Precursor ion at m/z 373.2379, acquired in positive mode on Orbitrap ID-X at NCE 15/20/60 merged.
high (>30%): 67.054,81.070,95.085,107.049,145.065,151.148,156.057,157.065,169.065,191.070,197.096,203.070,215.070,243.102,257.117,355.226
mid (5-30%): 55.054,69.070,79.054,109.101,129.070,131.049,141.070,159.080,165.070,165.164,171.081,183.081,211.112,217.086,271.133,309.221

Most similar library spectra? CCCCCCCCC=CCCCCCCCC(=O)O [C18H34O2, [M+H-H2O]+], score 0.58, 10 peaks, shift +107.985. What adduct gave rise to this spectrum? [M+H-H2O]+. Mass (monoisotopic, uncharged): 390.2406. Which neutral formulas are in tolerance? C14H28F2N10O (-1.0 ppm), C23H34O5 (+1.4 ppm), C17H27FN10 (+2.0 ppm), C24H30N4O (-2.0 ppm), C13H32F2N6O5 (+2.5 ppm); 20 CHNOPSFCl formulas within 5 ppm. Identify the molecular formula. C23H34O5. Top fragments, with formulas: 355.226 C23H31O3+; 243.102 C15H15O3+; 197.096 C14H13O+. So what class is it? Benzenoids > Benzene and substituted derivatives > Phenoxyacetic acid derivatives. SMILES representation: CCCCCC(O)CCC1C(O)CC2Cc3c(cccc3OCC(=O)O)CC21. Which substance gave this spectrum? Treprostinil.
